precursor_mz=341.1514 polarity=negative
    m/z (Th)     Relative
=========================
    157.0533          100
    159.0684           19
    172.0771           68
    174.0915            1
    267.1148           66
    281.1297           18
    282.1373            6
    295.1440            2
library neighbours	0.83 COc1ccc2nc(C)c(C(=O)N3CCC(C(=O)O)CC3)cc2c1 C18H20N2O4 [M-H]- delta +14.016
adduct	[M-H]-
formula	C19H22N2O4
fragments	282.1373 C17H18N2O2-, 281.1297 C17H17N2O2-, 267.1148 C16H15N2O2-, 172.0771 C11H10NO-, 157.0533 C10H7NO-
smiles	COc1ccc2nc(C)c(C(=O)NC3(C(=O)O)CCCCC3)cc2c1
instrument	Bruker timsTOF Pro 2
collision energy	40 eV
ccs	191.3
